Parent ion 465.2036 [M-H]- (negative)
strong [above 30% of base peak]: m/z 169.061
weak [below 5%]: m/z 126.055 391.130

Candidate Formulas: C26H30N2O6 (+1.1 ppm), C16H37ClFN4O6P (-3.1 ppm), C24H27FN6O3 (-4.3 ppm), C26H39ClOS2 (-4.7 ppm); 111 CHNOPSFCl formulas within 5 ppm
Formula: C26H30N2O6
Fragments: 169.061 C7H9N2O3-
Smiles: c12ccccc1C(COC(=O)N1CCC(NC(=O)OC(C)(C)C)(C(=O)O)CC1)c1ccccc1-2
Instrument: Orbitrap ID-X
Collision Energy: NCE 20%
